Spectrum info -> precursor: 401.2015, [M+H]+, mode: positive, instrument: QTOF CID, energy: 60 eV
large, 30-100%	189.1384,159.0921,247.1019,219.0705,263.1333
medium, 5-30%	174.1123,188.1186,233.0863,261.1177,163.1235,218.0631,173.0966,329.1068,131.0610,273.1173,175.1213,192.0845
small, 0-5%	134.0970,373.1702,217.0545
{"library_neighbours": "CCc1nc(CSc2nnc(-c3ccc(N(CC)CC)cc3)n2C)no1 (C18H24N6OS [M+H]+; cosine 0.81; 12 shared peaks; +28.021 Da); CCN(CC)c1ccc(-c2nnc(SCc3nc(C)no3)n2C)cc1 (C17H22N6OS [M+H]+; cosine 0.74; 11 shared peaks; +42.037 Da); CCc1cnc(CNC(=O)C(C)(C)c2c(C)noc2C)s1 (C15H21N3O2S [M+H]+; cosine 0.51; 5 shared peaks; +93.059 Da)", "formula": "C21H28N4O2S", "fragments": "263.1333 C13H19N4S+; 247.1019 C12H15N4S+; 233.0863 C11H13N4S+", "smiles": "CCN(CC)c1ccc(-c2nnc(SCC3CC4(CCC4)C(=O)O3)n2C)cc1", "name": "7-[({5-[4-(diethylamino)phenyl]-4-methyl-4H-1,2,4-triazol-3-yl}sulfanyl)methyl]-6-oxaspiro[3.4]octan-5-one"}
